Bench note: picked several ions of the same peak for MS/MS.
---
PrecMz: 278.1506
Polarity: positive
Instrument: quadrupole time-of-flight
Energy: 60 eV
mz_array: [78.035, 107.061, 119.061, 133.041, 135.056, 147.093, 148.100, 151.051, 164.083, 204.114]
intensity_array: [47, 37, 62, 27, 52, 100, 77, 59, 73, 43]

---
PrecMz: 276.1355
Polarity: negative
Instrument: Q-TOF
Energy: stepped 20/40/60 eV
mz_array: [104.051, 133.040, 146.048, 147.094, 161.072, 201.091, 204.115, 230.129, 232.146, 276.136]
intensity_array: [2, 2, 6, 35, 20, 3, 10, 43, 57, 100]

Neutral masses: 277.1433 from 278.1506 as [M+H]+; 277.1428 from 276.1355 as [M-H]-.
{"formula": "C14H19N3O3", "fragments": "from the [M+H]+ precursor, 164.083 C8H10N3O+, 148.100 C9H12N2+, 147.093 C9H11N2+, 135.056 C7H7N2O+, 119.061 C7H7N2+", "smiles": "CC(C(=O)O)N(C)C(=O)c1ccc(N2CCCC2)nc1", "name": "2-{N-methyl-1-[6-(pyrrolidin-1-yl)pyridin-3-yl]formamido}propanoic acid"}
